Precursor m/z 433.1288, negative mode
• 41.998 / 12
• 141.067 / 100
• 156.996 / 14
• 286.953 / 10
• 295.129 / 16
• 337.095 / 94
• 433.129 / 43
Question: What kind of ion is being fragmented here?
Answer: [M+Cl]-
Question: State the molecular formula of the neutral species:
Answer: C19H27ClN2O5
Question: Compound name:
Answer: (S,S)-Valifenalate
Question: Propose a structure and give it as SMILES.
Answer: COC(=O)CC(NC(=O)C(NC(=O)OC(C)C)C(C)C)c1ccc(Cl)cc1
Question: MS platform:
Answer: Orbitrap ID-X, MSn scans merged into one pseudo-MS2
Question: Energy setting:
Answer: NCE 15/20/40/60 merged
